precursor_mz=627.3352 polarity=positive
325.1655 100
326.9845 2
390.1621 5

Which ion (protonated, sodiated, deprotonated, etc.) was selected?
[2M+Na]+
What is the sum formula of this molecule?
C16H22N4O2
MS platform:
Bruker timsTOF Pro 2
Which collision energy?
stepped 20/40/60 eV
Collision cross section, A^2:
240.9
